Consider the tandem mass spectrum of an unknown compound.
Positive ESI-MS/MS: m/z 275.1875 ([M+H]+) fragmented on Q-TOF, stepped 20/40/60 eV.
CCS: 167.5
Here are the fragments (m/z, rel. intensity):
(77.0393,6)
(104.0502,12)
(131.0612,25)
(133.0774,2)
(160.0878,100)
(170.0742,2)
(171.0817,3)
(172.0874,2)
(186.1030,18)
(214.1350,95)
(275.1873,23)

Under [M+H]+, neutral M equals 275.1875 - 1.0073 = 274.1802 Da.
10 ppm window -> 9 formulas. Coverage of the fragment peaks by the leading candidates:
C13H27N2O2P -2.9 ppm, 74%
C15H22N4O +3.1 ppm, 100%
C8H19FN10 +8.8 ppm, 85%
Result: C15H22N4O explains the most MS/MS signal at +3.1 ppm, RDBE 7.
Main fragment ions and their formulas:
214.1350 C13H16N3+, loss of C2H7NO
186.1030 C11H12N3+, loss of C4H11NO
160.0878 C9H10N3+, loss of C6H13NO
131.0612 C8H7N2+, loss of C7H16N2O
104.0502 C7H6N+, loss of C8H17N3O
Identified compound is 4-{4-[(2-hydroxyethyl)amino]piperidin-1-yl}-2,6-dimethylpyridine-3-carbonitrile; C15H22N4O; C(#N)c1c(N2CCC(NCCO)CC2)cc(C)nc1C
